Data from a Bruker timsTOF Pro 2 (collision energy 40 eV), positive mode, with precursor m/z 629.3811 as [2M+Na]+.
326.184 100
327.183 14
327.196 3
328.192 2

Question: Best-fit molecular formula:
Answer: C17H25N3O2
Question: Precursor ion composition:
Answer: C34H50N6NaO4+
Question: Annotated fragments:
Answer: 326.184 C17H25N3NaO2+
